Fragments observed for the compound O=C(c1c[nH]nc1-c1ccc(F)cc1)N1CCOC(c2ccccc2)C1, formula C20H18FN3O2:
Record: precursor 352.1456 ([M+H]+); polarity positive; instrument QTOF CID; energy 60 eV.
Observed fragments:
91.055;7 95.030;13(C6H4F+) 103.055;6 107.030;12 120.081;5
122.041;8 133.045;26 134.041;70 146.041;7(C9H5FN+) 148.020;8
162.036;100 189.047;84(C10H6FN2O+)
Ion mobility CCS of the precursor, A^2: 183.7
